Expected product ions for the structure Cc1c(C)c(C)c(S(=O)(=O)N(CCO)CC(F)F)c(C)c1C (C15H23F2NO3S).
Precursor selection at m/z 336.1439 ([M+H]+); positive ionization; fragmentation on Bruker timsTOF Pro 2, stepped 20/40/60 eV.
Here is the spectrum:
147.1178:100 108.0629:95[C4H8F2N+] 119.0864:20 88.0565:18[C4H7FN+] 117.0706:14 91.0552:11[C4H8FO+] 105.0707:10 132.0940:7 115.0553:3 336.1444:3[C15H24F2NO3S+] 131.0861:3 107.0862:3
